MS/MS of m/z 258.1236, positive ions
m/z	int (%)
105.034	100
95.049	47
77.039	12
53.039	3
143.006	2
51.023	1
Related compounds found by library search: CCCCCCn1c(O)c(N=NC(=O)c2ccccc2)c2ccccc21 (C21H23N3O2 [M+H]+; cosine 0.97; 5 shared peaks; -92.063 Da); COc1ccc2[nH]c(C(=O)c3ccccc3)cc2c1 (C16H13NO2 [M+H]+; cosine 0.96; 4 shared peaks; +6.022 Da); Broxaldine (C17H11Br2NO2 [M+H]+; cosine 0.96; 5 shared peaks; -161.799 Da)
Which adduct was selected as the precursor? [M+H]+
Formula: C14H15N3O2
Precursor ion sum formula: C14H16N3O2+
Annotated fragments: 105.034 C7H5O+, 77.039 C6H5+
The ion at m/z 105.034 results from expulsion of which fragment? C7H11N3O
Q: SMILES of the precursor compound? C(=O)(c1ccccc1)N1CCCC1c1nnc(C)o1
Instrument: Orbitrap ID-X
Energy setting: NCE 60
